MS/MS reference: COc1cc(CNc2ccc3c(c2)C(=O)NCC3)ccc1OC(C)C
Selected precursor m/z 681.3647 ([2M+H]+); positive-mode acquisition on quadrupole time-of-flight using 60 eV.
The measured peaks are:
137.0606 100 C8H9O2+
175.0875 18 C10H11N2O+
163.0874 14 C9H11N2O+
299.1402 3 C17H19N2O3+
